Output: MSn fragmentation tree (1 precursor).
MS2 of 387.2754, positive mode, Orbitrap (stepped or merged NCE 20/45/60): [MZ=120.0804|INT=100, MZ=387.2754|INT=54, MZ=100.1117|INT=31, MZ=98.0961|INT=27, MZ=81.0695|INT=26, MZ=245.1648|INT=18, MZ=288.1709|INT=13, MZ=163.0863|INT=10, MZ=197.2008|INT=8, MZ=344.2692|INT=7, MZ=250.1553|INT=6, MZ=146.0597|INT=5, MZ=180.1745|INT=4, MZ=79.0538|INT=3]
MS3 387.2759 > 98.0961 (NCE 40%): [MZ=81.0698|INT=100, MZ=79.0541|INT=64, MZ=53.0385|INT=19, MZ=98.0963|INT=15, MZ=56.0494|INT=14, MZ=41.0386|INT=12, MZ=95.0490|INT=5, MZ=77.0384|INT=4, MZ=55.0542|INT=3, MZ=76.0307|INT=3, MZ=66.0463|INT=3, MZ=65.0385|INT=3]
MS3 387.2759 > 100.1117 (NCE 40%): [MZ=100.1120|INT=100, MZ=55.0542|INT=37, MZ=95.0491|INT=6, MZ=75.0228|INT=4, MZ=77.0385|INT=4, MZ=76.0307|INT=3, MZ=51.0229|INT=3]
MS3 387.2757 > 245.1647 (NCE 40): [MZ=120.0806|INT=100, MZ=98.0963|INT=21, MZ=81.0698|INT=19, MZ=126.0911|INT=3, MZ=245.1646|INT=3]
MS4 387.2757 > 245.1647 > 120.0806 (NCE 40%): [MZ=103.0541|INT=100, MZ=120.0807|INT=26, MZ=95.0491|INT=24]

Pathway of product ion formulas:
C22H35N4O2+ -(C16H23N3O2)-> C6H12N+
C22H35N4O2+ -(C16H21N3O2)-> C6H14N+
C22H35N4O2+ -(C7H14N2O)-> C15H21N2O+ -(C7H11NO)-> C8H10N+
adduct: [M+H]+
formula: C22H34N4O2
smiles: CC1CCN(C2CCC(NC(=O)C(Cc3ccccc3)NC(N)=O)CC2)CC1
